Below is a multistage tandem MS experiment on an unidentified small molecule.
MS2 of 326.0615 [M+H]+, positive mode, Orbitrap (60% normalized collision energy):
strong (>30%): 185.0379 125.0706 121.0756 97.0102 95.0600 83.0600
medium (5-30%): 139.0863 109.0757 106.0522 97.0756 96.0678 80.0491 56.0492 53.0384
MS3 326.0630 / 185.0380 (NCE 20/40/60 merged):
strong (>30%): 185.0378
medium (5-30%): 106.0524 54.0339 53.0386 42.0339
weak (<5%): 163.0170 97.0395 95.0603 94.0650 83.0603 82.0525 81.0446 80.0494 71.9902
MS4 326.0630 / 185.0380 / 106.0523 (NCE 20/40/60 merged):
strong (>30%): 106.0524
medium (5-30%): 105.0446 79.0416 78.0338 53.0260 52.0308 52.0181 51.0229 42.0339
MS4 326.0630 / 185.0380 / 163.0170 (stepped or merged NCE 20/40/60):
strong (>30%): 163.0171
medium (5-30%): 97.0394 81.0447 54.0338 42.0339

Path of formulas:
C13H16N3O3S2+, minus C6H7NOS gives C7H9N2O2S+
Assigned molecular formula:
C13H15N3O3S2
Top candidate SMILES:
Cn1ccnc1S(=O)(=O)C1CN(C(=O)Cc2ccsc2)C1
